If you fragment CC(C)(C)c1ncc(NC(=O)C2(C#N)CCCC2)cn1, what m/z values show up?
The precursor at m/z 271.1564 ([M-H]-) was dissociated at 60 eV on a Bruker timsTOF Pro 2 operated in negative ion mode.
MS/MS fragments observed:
        Mass            I          ion
      66.036          167       C4H4N-
      92.051         1000       C6H6N-
      94.067          101       C6H8N-
     134.072           23      C7H8N3-
     160.053           35     C8H6N3O-
CCS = 174.5
